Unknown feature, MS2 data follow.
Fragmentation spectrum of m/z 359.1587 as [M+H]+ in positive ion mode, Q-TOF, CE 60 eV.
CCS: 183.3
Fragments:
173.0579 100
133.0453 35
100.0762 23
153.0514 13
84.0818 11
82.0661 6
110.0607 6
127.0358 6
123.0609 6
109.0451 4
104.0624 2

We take [M+H]+, so the intact neutral weighs 359.1587 - 1.0073 = 358.1514 Da.
73 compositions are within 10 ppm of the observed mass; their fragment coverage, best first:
C12H19FN8O4 +0.3 ppm, 100%
C17H21F3N2O3 +2.8 ppm, 100%
C17H24F2N2O2S -3.4 ppm, 100%
C13H20F2N8S +4.1 ppm, 100%
C15H18N8O3 +3.5 ppm, 98%
Fragment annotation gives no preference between C17H21F3N2O3 and C12H19FN8O4; C17H21F3N2O3 is the formula (+2.8 ppm, RDBE 7).
Explained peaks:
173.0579 C9H8F3+, loss of C8H14N2O3
153.0514 C9H7F2+, loss of C8H15FN2O3
133.0453 C9H6F+, loss of C8H16F2N2O3
100.0762 C5H10NO+, loss of C12H12F3NO2
84.0818 C5H10N+, loss of C12H12F3NO3; tetrahydropyridinium (piperidine type)
Matched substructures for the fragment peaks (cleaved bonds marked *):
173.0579 *Cc1ccc(C(F)(F)F)cc1C
Match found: C17H21F3N2O3 / FC(F)(F)c1ccc(CNC(=O)C2(O)CCCN(C(C)=O)C2)c(C)c1
